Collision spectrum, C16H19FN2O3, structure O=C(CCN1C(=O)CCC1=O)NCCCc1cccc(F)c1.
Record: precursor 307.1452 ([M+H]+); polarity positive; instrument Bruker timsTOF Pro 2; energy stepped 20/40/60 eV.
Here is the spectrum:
307.1460	25	C16H20FN2O3+
154.1034	10	C9H13FN+
154.0511	100	C7H8NO3+
126.0558	9
112.0403	4
109.0457	17	C7H6F+
84.0456	2	C4H6NO+
CCS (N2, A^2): 166.2
